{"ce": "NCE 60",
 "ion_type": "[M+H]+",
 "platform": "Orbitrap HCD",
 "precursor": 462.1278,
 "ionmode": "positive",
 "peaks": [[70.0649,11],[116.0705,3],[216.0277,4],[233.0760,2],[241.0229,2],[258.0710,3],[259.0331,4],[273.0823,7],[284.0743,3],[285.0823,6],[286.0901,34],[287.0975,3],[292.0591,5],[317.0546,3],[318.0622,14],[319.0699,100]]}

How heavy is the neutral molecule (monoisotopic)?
461.1209
Fragment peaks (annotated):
319.0699 C19H12FN2S+, 318.0622 C19H11FN2S+, 317.0546 C19H10FN2S+, 292.0591 C18H11FNS+, 273.0823 C18H10FN2+, 258.0710 C18H9FN+, 116.0705 C5H10NO2+, 70.0649 C4H8N+
Top-ranked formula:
C25H20FN3O3S
Which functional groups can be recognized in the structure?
carboxylic acid; amide; nitrile; thioether; benzene ring; pyridine; pyrrolidine
Connectivity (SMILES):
N#Cc1c(-c2ccc(F)cc2)cc(-c2ccccc2)nc1SCC(=O)N1CCCC1C(=O)O
